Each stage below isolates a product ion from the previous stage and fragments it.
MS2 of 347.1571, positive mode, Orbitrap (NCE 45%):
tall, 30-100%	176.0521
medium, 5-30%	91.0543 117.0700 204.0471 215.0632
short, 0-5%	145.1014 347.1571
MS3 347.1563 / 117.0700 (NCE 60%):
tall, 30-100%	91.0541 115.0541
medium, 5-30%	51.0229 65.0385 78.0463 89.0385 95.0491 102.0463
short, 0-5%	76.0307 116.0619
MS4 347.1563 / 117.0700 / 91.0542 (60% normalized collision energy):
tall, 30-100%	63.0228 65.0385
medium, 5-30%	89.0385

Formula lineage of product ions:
C19H21F2N2O2+, minus C10H12F2N2O2 gives C9H9+, minus C2H2 gives C7H7+
Adduct	[M+H]+
Formula	C19H20F2N2O2
Smiles	c1ccc(CC2CCN(C(=O)c3cc(OCC(F)F)ccn3)C2)cc1
